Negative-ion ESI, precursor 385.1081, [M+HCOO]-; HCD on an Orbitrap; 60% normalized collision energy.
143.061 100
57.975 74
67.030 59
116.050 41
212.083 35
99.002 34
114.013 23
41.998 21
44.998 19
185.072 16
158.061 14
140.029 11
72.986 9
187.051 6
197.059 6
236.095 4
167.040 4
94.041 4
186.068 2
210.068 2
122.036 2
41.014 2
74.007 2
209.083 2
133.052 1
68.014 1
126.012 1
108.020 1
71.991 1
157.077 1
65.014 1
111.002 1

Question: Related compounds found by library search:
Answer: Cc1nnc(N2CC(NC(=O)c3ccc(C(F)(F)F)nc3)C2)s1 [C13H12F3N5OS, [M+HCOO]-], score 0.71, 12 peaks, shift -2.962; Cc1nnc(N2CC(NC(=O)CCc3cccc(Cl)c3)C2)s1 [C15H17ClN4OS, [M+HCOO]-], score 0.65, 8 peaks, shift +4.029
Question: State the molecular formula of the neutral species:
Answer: C16H16N6OS
Question: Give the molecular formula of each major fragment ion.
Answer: 212.083 C12H10N3O-; 143.061 C9H7N2-; 116.050 C8H6N-; 99.002 C3H3N2S-; 67.030 C3H3N2-
Question: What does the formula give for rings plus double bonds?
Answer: 12
Question: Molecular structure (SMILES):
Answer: Cc1nnc(N2CC(NC(=O)c3cccc(-n4cccn4)c3)C2)s1
